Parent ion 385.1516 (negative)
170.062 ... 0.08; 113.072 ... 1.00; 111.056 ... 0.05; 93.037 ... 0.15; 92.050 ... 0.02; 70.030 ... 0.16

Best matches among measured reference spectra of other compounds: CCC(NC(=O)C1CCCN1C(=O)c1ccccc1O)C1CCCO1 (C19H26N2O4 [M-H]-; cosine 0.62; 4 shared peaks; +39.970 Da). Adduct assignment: [M+HCOO]-. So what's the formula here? C18H20N4O3. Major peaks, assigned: 170.062 C11H8NO-; 113.072 C5H9N2O-; 111.056 C5H7N2O-; 70.030 C3H4NO-. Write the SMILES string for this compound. NC(=O)C1CCN(C(=O)NCc2ccnc(Oc3ccccc3)c2)C1. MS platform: Bruker timsTOF Pro 2. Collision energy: 60 eV. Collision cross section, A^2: 193.2.
